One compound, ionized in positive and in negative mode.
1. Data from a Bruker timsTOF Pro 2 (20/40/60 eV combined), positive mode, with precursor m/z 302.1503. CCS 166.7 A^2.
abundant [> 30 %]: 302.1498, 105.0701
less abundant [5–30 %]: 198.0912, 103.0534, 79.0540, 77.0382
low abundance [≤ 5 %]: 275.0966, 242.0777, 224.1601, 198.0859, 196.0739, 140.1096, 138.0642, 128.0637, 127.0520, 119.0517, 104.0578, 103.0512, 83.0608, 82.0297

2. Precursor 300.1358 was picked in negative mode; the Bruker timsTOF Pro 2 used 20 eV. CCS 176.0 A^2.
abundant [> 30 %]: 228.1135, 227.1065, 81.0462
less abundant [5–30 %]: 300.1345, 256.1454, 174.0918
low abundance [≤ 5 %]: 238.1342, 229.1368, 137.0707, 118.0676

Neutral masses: 301.1430 from 302.1503 as [M+H]+; 301.1431 from 300.1358 as [M-H]-.
- State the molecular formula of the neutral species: C16H19N3O3
- Peak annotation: from the [M+H]+ precursor, 105.0701 C8H9+, 103.0534 C8H7+, 79.0540 C6H7+, 77.0382 C6H5+
- Candidate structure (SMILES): CCN(Cc1ccc(C)cc1)C(=O)c1c(C(=O)O)cnn1C
